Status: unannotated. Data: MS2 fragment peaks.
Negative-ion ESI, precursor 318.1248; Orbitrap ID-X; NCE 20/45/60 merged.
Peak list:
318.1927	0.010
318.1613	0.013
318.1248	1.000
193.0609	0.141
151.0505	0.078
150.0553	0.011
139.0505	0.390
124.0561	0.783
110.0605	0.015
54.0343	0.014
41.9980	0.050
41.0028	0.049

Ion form [M-H]-; neutral M computed as 318.1248 + 1.0073 = 319.1321.
formula_candidates=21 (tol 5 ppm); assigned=C16H18FN3O3; error=-3.6 ppm; rdbe=9
How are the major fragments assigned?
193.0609 C9H9N2O3-, loss of C7H8FN
151.0505 C7H7N2O2-, loss of C9H10FNO
139.0505 C6H7N2O2-, loss of C10H10FNO
124.0561 C7H7FN-, loss of C9H10N2O3
41.9980 CNO-, loss of C15H17FN2O2; cyanate
41.0028 C2HO-, loss of C14H16FN3O2
Which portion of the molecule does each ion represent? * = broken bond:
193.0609 *C(=O)CCc1c(C)[nH]c(=O)n(C)c1=O
151.0505 *Cc1c(C)[nH]c(=O)n(C)c1=O
139.0505 *c1c(C)[nH]c(=O)n(C)c1=O
124.0561 *Nc1ccc(C)c(F)c1
Taken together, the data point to Cc1ccc(NC(=O)CCc2c(C)[nH]c(=O)n(C)c2=O)cc1F (C16H18FN3O3).
